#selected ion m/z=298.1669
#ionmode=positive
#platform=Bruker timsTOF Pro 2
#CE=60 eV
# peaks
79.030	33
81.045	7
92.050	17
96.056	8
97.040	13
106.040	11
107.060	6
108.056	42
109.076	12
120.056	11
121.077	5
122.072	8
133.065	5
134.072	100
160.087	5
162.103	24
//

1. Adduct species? [M+H]+
2. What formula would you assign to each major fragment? 162.103 C9H12N3+; 134.072 C7H8N3+; 108.056 C5H6N3+; 92.050 C6H6N+; 79.030 C4H3N2+
3. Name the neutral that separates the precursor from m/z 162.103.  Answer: C7H8N2O
4. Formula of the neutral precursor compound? C16H19N5O
5. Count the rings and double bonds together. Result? 10
6. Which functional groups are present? amide; aniline nitrogen; pyridine; piperidine; pyrimidine
7. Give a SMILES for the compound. Cc1ccc(NC(=O)C2CCCN(c3ncccn3)C2)nc1
